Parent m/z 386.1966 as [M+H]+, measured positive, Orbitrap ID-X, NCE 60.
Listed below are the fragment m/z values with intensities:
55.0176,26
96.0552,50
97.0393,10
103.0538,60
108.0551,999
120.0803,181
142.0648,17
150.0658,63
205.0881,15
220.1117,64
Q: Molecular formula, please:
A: C23H23N5O
Q: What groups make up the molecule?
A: amide; benzene ring; indole; pyrimidine
Q: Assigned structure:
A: O=C(CCNc1ncccn1)NCC(c1ccccc1)c1c[nH]c2ccccc12
